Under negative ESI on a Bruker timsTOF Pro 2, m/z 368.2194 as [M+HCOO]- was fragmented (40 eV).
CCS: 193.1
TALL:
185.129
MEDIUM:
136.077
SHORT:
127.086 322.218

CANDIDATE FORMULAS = C17H29N3O3 (+0.9 ppm), C14H30FN3O4 (-2.6 ppm), C10H26FN9O2 (+5.7 ppm), C17H32ClF2N (+6.4 ppm), C15H26FN7 (-6.7 ppm); 15 CHNOPSFCl formulas within 10 ppm
FORMULA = C17H29N3O3
FRAGMENTS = 185.129 C9H17N2O2-, 136.077 C8H10NO-, 127.086 C6H11N2O-
SMILES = CC1(C)CC(NC(=O)NC23CCCCC2NC(=O)C3)C(C)(C)O1
